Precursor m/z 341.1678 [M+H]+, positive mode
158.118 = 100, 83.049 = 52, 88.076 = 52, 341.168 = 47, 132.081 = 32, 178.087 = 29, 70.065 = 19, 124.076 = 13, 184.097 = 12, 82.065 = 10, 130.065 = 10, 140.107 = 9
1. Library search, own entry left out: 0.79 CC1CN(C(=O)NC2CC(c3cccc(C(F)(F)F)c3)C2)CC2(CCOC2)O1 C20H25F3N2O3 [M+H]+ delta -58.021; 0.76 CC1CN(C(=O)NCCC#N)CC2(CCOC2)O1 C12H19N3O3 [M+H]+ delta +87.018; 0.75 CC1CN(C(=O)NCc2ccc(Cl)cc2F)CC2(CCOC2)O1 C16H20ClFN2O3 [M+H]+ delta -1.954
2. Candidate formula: C17H22F2N2O3
3. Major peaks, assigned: 158.118 C8H16NO2+, 88.076 C4H10NO+, 83.049 C5H7O+
4. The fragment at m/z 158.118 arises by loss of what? C9H7F2NO
5. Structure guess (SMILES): CC1CN(C(=O)NCCc2ccc(F)c(F)c2)CC2(CCOC2)O1
6. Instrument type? Bruker timsTOF Pro 2
7. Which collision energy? stepped 20/40/60 eV
8. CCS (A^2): 175.0
